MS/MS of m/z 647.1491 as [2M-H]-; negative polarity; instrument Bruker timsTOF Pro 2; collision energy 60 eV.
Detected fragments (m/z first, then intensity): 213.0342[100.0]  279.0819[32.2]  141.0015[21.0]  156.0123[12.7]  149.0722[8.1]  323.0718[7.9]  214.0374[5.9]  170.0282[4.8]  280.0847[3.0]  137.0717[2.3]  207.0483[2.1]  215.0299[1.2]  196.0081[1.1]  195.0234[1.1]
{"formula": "C14H16N2O5S", "smiles": "O=C(CNS(=O)(=O)c1ccc(C(=O)O)cc1)NC1C=CCC1"}
